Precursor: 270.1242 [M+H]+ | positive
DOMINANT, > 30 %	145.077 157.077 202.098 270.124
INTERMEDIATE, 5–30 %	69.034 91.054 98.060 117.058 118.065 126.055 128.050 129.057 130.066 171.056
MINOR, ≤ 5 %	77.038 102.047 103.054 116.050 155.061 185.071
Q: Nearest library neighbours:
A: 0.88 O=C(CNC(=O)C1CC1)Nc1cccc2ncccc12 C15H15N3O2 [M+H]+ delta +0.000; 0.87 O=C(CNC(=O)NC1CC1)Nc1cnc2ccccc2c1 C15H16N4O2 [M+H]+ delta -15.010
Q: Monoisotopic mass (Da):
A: 269.1164
Q: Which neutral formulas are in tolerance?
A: C15H15N3O2 (+1.8 ppm), C7H19N5O4S (+4.3 ppm), C11H21ClFNO3 (-9.2 ppm); 19 CHNOPSFCl formulas within 10 ppm
Q: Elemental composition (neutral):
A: C15H15N3O2
Q: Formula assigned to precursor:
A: C15H16N3O2+
Q: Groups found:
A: amide, benzene ring, pyridine
Q: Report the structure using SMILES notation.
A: O=C(CNC(=O)C1CC1)Nc1cnc2ccccc2c1
Q: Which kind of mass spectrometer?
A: Bruker timsTOF Pro 2
Q: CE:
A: stepped 20/40/60 eV
Q: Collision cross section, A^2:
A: 164.7
